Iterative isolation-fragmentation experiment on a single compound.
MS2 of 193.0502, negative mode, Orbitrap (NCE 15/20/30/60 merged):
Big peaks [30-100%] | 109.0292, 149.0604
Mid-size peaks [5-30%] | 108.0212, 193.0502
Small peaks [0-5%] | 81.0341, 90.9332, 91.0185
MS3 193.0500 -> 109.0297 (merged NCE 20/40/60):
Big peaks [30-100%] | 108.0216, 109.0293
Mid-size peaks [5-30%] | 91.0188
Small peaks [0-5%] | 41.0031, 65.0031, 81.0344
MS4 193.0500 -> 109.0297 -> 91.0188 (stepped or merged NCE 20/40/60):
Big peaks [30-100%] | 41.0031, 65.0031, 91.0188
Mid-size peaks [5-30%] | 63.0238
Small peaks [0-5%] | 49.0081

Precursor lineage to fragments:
C10H9O4- -(C4H4O2)-> C6H5O2- -(H2O)-> C6H3O-
{"adduct": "[M-H]-", "formula": "C10H10O4", "smiles": "O1CC(C)(C(=O)O)Oc2ccccc21"}
